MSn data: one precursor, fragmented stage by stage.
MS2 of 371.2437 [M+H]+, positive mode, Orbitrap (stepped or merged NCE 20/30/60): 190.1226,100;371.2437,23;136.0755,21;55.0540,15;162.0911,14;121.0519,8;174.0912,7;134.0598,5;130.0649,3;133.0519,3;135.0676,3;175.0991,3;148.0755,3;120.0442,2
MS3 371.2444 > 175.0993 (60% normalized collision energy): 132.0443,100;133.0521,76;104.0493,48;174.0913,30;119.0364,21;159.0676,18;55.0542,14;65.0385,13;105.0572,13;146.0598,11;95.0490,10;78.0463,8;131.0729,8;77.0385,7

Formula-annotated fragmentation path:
C21H31N4O2+ -(C10H18N3O)-> C11H13NO+
1. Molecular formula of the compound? C21H30N4O2
2. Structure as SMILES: C1CC(NC2CC(Cn3cccn3)CC2O)CCN1c1ccccc1OC
